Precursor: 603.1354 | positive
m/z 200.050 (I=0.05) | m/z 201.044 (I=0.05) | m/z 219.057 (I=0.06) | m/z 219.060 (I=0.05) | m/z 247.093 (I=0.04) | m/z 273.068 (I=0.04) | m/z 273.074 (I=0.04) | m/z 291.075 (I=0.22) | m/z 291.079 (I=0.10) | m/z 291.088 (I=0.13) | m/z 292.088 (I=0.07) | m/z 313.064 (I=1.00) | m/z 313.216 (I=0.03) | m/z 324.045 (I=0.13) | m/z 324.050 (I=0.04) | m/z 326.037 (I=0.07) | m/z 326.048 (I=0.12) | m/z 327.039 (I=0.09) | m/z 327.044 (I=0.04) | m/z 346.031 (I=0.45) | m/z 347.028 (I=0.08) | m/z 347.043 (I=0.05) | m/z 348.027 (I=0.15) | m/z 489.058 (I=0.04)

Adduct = [2M+Na]+
Formula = C14H14N2O3S
Precursor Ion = C28H28N4NaO6S2+
Smiles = C(=O)(OCC)c1sc(NC(=O)c2ccccn2)cc1C
Name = ethyl 3-methyl-5-(pyridine-2-amido)thiophene-2-carboxylate
Instrument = Bruker timsTOF Pro 2
Collision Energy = 40 eV
Ccs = 237.6
